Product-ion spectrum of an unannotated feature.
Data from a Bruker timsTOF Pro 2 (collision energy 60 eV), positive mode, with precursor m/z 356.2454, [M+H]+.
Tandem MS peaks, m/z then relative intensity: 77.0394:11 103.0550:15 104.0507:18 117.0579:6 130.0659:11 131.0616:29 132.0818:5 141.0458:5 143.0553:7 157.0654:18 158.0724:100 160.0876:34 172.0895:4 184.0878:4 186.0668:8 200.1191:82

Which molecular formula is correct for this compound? C20H29N5O
List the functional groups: amide; primary amine; pyridine; piperidine; pyrazole
What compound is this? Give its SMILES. CC(N)C1CCCN(C(=O)c2cc(C3CC3)nc3c2cnn3C(C)C)C1
